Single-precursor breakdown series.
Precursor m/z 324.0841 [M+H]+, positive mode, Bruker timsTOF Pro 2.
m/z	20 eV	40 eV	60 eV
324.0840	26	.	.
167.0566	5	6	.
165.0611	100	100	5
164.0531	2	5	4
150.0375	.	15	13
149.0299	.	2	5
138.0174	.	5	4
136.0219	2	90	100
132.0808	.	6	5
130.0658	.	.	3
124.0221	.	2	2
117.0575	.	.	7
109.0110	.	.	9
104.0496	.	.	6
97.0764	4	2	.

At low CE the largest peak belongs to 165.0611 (C9H11NS+); by high CE, 136.0219 (C7H6NS+) is largest.
Which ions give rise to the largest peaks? 165.0611 C9H11NS+; 150.0375 C8H8NS+; 136.0219 C7H6NS+
Neutral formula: C14H17N3O2S2
Elucidated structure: n1(C)cc(S(=O)(=O)N2CC(C)Sc3ccccc32)nc1C
Which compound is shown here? 4-[(1,2-dimethyl-1H-imidazol-4-yl)sulfonyl]-2-methyl-3,4-dihydro-2H-1,4-benzothiazine
